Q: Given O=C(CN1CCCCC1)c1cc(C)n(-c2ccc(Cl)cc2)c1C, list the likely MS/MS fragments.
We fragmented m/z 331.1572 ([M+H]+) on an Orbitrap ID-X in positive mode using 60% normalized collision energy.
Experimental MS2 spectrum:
(55.0541,4) <C4H7+>
(70.0649,7) <C4H8N+>
(98.0962,100) <C6H12N+>
(218.0738,4) <C13H13ClN+>
